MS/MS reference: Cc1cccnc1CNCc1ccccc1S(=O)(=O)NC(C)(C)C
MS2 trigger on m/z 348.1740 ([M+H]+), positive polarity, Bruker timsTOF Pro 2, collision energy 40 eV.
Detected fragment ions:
77.0394 3
79.0549 6
94.0662 5
106.0658 100
109.0112 13
121.0765 4
123.0925 15
125.0063 7
134.0066 30
152.0173 9
153.0012 6
170.0277 16
182.0278 5
224.0410 6
275.0856 21
292.1126 47
